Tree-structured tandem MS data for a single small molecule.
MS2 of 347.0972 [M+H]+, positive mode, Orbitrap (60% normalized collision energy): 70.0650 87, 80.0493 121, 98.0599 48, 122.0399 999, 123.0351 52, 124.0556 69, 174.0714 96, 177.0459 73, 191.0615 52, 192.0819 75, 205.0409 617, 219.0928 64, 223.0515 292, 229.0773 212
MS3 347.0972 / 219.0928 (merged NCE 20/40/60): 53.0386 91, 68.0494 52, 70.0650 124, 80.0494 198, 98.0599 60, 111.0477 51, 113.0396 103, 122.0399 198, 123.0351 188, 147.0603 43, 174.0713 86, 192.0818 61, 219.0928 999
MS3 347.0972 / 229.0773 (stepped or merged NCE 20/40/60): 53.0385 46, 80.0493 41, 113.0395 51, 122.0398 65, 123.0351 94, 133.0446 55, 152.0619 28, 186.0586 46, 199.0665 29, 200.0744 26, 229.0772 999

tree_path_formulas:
C16H16FN4O2S+, minus C4H4N2OS gives C12H12FN2O+
C16H16FN4O2S+, minus C3H6N2OS gives C13H10FN2O+
Formula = C16H15FN4O2S
Smiles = c1cc(-n2cc(OCCC)c(C(=O)Nc3nccs3)n2)ccc1F
